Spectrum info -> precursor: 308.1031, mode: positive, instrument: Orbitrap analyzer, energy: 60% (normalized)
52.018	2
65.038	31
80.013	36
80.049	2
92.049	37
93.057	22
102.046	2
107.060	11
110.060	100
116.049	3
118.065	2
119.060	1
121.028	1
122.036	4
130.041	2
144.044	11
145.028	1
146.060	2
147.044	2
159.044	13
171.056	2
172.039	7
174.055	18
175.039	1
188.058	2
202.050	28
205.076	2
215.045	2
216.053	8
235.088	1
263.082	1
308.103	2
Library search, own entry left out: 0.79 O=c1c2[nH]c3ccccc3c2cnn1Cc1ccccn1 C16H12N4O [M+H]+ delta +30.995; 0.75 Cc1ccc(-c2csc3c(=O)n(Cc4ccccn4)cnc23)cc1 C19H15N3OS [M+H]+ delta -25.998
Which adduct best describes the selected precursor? [M+H]+
Possible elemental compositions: C17H13N3O3 (+0.4 ppm), C10H18F4NO3P (-0.7 ppm), C10H19ClN5O2P (-2.2 ppm), C12H16F3N3OS (-2.6 ppm), C14H20ClF2NS (-4.8 ppm); 23 CHNOPSFCl formulas within 5 ppm
MolecularFormula: C17H13N3O3
Which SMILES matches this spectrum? O=c1ccc(-c2ccc3c(c2)OCO3)nn1Cc1cccnc1
